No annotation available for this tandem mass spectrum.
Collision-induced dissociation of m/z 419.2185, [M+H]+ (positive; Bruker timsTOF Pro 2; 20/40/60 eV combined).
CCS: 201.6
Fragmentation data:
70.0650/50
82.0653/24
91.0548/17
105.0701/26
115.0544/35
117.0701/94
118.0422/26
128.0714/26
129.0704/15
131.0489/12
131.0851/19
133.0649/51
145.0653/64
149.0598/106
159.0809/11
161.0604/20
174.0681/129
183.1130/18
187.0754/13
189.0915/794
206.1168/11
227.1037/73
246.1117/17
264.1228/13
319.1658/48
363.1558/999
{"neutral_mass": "418.2104", "precursor_ion": "C22H31N2O6+", "fragments": "363.1558 C18H23N2O6+, 227.1037 C10H15N2O4+, 189.0915 C12H13O2+, 174.0681 C11H10O2+, 149.0598 C9H9O2+, 145.0653 C10H9O+, 133.0649 C9H9O+, 117.0701 C9H9+", "neutral_losses": "C4H8 (butene) to 363.1558", "diagnostic_ions": "70.0650 = pyrrolinium (proline/pyrrolidine immonium)", "formula": "C22H30N2O6", "rdbe": "9", "groups": "amide, carbamate, benzene ring, pyrrolidine", "smiles": "CC(C)(C)OC(=O)N1CC(OCC(=O)N2CCCC2c2cccc3c2OCCO3)C1"}
